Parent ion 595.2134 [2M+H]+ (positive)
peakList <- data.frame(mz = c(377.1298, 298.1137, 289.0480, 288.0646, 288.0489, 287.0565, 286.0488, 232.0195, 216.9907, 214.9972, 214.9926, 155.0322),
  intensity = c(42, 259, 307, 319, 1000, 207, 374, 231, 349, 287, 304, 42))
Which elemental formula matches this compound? C14H19NO4S. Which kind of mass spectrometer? Bruker timsTOF Pro 2. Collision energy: stepped 20/40/60 eV. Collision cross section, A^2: 224.4.
